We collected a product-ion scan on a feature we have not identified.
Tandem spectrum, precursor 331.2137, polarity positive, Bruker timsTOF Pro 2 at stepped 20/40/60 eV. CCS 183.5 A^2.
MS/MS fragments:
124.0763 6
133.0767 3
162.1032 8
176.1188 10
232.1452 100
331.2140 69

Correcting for [M+H]+, the parent compound comes out at 331.2137 - 1.0073 = 330.2064 Da.
Formula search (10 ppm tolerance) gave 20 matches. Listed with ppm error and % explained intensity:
C11H26N10S +0.5 ppm, 100%
C15H27FN4O3 -0.9 ppm, 100%
C18H26N4O2 +2.6 ppm, 100%
C11H23FN10O +7.2 ppm, 100%
C16H25F3N4 +10.0 ppm, 100%
No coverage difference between C18H26N4O2 and C11H26N10S was observed; formula = C18H26N4O2 (+2.6 ppm, RDBE 8).
Fragment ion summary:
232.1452 C13H18N3O+, loss of C5H9NO
176.1188 C10H14N3+, loss of C8H13NO2
162.1032 C9H12N3+, loss of C9H15NO2
124.0763 C7H10NO+, loss of C11H17N3O
Spectrum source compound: Cc1cc(N2CCCC(O)(C(=O)N3CCCC3)C2)nc(C2CC2)n1, C18H26N4O2.
